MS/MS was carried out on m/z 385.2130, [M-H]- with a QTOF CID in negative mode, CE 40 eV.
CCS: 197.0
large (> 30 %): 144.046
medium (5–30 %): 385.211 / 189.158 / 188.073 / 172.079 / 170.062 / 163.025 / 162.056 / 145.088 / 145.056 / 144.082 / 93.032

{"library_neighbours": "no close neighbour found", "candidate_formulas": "C22H30N2O4 (-0.7 ppm), C16H36Cl2N4O2 (-3.3 ppm), C11H30N8O7 (-9.0 ppm), C17H30N4O6 (+9.7 ppm); 58 CHNOPSFCl formulas within 10 ppm", "formula": "C22H30N2O4", "fragments": "188.073 C11H10NO2-; 162.056 C9H8NO2-; 144.046 C9H6NO-", "smiles": "CC1(C)CN(C(=O)C2CCCN2C(=O)c2ccccc2O)CC2(CCCC2)O1"}
